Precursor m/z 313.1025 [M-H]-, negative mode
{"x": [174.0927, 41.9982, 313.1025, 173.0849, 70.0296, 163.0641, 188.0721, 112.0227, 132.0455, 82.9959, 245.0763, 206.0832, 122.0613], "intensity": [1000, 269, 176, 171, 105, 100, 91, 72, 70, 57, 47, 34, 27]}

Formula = C17H18N2O2S
Groups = amide, benzene ring, thiophene
Smiles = O=C(Cc1ccc(NC(=O)C2CC2)cc1)NCc1cccs1
Instrument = Orbitrap ID-X
Collision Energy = NCE 45%
